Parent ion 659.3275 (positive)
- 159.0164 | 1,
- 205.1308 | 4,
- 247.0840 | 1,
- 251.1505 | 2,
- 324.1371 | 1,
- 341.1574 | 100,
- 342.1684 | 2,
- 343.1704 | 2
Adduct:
[2M+Na]+
Provide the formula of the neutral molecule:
C16H22N4O3
Assigned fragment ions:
205.1308 C10H18N2NaO+
Predicted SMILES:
CC1(C)CN(C(=O)C2CC2)CCN1C(=O)c1cc(C(N)=O)c[nH]1
Instrument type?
Bruker timsTOF Pro 2
Energy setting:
stepped 20/40/60 eV
CCS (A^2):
245.1
